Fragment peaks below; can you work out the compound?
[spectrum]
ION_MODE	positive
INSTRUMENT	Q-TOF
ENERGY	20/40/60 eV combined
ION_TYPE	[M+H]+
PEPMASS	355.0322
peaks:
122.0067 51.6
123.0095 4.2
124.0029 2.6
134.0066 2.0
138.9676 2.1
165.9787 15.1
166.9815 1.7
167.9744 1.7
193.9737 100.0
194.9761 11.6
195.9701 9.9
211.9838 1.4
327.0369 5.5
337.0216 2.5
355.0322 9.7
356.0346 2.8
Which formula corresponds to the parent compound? C16H10N4O2S2. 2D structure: O=C(Nc1cccc(-c2nnco2)c1)c1csc(-c2cccs2)n1.
